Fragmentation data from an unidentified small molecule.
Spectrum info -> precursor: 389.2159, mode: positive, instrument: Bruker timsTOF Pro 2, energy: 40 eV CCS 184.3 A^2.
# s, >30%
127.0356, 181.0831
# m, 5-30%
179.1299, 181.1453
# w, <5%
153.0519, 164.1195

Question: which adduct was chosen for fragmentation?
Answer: [M+H]+
Question: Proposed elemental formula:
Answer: C21H26F2N4O
Question: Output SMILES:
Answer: CCc1nc(C2CCN(C(=O)C3(c4cc(F)cc(F)c4)CCCC3)CC2)n[nH]1
